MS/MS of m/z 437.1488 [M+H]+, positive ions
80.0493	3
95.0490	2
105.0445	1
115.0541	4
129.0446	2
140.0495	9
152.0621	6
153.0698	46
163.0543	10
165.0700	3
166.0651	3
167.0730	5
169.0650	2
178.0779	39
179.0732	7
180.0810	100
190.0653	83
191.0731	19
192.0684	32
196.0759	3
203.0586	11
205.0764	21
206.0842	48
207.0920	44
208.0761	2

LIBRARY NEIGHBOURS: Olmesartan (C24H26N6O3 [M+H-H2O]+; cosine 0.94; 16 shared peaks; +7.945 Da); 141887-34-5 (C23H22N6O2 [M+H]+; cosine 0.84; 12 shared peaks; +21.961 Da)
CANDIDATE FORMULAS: C17H32ClF2O4PS (-0.1 ppm), C22H21ClN6O2 (+0.2 ppm), C16H22F2N4O8 (+2.2 ppm), C20H34ClO2PS2 (-2.6 ppm), C20H25F4O4P (-2.6 ppm); 118 CHNOPSFCl formulas within 5 ppm
FORMULA: C22H21ClN6O2
FRAGMENTS: 207.0920 C14H11N2+; 203.0586 C8H12ClN2O2+; 163.0543 C13H7+; 153.0698 C12H9+; 152.0621 C12H8+
CLASS: Benzene and substituted derivatives / Biphenyls and derivatives
SMILES: CCCCc1nc(Cl)c(C(=O)O)n1Cc1ccc(-c2ccccc2-c2nn[nH]n2)cc1
NAME: Losartan carboxylic acid
INSTRUMENT: Orbitrap ID-X
COLLISION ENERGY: 60% (normalized)
